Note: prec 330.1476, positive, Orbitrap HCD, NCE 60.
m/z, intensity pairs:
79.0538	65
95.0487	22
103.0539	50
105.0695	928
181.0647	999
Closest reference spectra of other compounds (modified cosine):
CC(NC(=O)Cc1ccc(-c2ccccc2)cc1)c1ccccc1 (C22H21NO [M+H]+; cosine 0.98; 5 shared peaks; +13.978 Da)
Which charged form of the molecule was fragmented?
[M+H]+
Formulas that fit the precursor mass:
C15H24FN3S2 (+2.3 ppm), C22H19NO2 (-3.8 ppm), C14H20FN3O5 (+4.9 ppm); 24 CHNOPSFCl formulas within 5 ppm
Write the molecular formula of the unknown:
C22H19NO2
Can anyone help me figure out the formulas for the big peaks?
181.0647 C13H9O+, 105.0695 C8H9+, 103.0539 C8H7+, 79.0538 C6H7+
Which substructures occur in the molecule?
amide, benzene ring
Canonical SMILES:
CC(NC(=O)C1c2ccccc2Oc2ccccc21)c1ccccc1
